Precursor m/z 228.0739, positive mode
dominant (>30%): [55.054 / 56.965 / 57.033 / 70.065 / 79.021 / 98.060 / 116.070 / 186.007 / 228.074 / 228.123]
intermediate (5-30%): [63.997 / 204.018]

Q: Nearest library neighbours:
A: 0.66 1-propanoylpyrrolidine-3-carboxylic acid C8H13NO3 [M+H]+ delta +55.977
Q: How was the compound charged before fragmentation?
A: [M+Na]+
Q: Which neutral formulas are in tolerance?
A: C5H12ClN7 (+2.0 ppm), C10H11N3O2 (-2.2 ppm), C5H11F4N3O (+4.2 ppm)
Q: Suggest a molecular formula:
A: C10H11N3O2
Q: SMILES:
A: Cc1cc(C)n2nc(C)c(C(=O)O)c2n1
Q: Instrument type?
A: Orbitrap ID-X, MSn scans merged into one pseudo-MS2
Q: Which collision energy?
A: stepped or merged NCE 20/30/40/60
